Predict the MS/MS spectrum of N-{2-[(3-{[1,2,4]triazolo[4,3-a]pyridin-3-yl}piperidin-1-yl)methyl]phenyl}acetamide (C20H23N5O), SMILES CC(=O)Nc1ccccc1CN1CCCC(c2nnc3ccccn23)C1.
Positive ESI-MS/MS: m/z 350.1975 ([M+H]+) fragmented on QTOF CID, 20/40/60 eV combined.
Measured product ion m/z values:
idx	m/e	Int. (%)	annotation
1	77.039	2.3	C6H5+
2	94.053	2.9
3	106.066	60.1	C7H8N+
4	130.065	2.4	C9H8N+
5	132.055	2.1	C7H6N3+
6	133.064	4.1	C9H9O+
7	134.072	3.1	C7H8N3+
8	146.072	5.1	C8H8N3+
9	148.076	28.7	C9H10NO+
10	174.103	48.5	C10H12N3+
11	203.130	100.0	C11H15N4+
12	350.198	47.3	C20H24N5O+
Ion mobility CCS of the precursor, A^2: 188.0
